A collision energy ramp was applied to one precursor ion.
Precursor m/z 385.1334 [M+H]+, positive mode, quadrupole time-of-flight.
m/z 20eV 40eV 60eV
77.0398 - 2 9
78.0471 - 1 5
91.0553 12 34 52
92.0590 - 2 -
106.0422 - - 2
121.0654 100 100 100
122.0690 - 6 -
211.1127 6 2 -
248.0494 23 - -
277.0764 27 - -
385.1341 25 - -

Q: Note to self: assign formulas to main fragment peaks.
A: 277.0764 C12H13N4O2S+; 121.0654 C8H9O+; 91.0553 C7H7+
Q: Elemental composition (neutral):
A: C19H20N4O3S
Q: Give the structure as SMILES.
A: COc1ccc(CNC(=O)CSc2n[nH]c(=O)n2Cc2ccccc2)cc1
